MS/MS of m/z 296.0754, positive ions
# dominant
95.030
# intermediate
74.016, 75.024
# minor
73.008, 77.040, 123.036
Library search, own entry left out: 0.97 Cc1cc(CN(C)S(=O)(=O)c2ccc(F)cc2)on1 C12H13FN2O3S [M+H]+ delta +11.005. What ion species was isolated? [M+H]+. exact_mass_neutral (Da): 295.0678. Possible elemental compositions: C6H16ClF2N5O2S (0.0 ppm), C14H14FNO3S (+1.0 ppm), C11H15F2NO4S (-2.9 ppm), C13H17Cl2F2N (-8.4 ppm); 43 CHNOPSFCl formulas within 10 ppm. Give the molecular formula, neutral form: C14H14FNO3S. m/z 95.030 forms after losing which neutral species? C8H11NO3S. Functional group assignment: sulfonamide; benzene ring; aryl fluoride. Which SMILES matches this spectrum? O=S(=O)(NCCOc1ccccc1)c1cccc(F)c1. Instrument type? Bruker timsTOF Pro 2. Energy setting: 60 eV. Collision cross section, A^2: 172.4.
